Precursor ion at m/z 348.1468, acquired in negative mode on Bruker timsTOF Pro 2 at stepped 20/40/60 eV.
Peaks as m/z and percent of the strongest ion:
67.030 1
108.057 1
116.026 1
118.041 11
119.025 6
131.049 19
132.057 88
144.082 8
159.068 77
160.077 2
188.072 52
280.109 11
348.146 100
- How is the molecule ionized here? [M-H]-
- What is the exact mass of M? 349.1539
- Formula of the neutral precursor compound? C19H19N5O2
- Major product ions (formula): 280.109 C16H14N3O2-; 188.072 C11H10NO2-; 159.068 C8H7N4-; 144.082 C10H10N-; 132.057 C7H6N3-; 131.049 C9H7O-; 119.025 C6H3N2O-; 118.041 C6H4N3-
- Annotation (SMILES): Cc1cc(C)cc(C(=O)NCC(=O)Nc2cccnc2-n2cccn2)c1
